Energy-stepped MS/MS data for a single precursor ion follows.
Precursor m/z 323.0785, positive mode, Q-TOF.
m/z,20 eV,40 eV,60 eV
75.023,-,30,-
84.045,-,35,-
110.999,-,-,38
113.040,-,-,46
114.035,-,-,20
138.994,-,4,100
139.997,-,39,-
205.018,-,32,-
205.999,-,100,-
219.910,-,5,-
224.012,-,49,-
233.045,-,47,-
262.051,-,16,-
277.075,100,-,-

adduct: [M+H]+
fragments: 277.075 C14H14ClN2O2+, 262.051 C13H11ClN2O2+, 233.045 C12H10ClN2O+, 205.999 C10H5ClNO2+, 205.018 C10H6ClN2O+, 114.035 C8H4N+, 110.999 C6H4Cl+, 84.045 C4H6NO+
formula: C15H15ClN2O4
smiles: CC(C)C(NC(=O)c1cc(-c2cccc(Cl)c2)on1)C(=O)O
